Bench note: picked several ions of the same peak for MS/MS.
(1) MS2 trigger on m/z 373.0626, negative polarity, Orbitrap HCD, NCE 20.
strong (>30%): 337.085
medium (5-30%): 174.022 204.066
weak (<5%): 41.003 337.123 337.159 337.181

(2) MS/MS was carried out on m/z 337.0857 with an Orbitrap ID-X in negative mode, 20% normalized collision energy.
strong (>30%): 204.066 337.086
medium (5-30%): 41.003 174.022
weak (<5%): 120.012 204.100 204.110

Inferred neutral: 338.0932 from 373.0626 as [M+Cl]-, 338.0930 from 337.0857 as [M-H]-
FORMULA	C15H18N2O5S
FRAGMENTS	from the [M-H]- precursor, 204.066 C11H10NO3-, 174.022 C6H8NO3S-, 41.003 C2HO-
SMILES	COC(=O)c1ccc(NC(=O)C2CN(S(=O)(=O)C3CC3)C2)cc1
